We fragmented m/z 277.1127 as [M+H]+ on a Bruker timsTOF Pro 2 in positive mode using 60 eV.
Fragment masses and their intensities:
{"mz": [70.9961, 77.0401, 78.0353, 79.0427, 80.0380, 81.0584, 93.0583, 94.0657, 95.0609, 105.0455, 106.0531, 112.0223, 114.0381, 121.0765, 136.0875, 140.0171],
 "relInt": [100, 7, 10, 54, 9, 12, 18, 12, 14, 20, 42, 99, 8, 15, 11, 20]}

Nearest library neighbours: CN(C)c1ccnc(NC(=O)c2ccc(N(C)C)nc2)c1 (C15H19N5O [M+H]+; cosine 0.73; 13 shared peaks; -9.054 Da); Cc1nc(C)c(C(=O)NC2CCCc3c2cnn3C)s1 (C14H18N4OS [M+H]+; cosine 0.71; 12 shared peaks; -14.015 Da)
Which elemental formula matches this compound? C13H16N4OS
Exercise: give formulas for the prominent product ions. 140.0171 C6H6NOS+, 136.0875 C7H10N3+, 121.0765 C7H9N2+, 112.0223 C5H6NS+, 106.0531 C6H6N2+, 105.0455 C6H5N2+, 95.0609 C5H7N2+, 79.0427 C5H5N+
Top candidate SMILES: Cc1nc(C)c(C(=O)Nc2ccc(N(C)C)cn2)s1
